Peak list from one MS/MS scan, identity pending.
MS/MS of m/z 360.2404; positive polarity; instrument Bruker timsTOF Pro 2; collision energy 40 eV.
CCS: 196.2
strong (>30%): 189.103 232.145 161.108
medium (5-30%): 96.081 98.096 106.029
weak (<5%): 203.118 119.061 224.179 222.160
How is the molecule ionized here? [M+H]+. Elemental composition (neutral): C19H29N5O2. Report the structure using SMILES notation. CN1CCN(C(=O)CN2CCC(N(C)C(=O)c3ccncc3)CC2)CC1.
